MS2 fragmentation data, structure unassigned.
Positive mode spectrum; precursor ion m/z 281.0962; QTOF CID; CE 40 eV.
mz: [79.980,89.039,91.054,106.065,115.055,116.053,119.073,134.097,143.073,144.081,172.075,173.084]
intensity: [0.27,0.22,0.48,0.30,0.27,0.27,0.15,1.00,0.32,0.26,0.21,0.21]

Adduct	[M+H]+
Formula	C13H16N2O3S
Smiles	C#CCNC(=O)Cc1ccc(S(=O)(=O)NCC)cc1
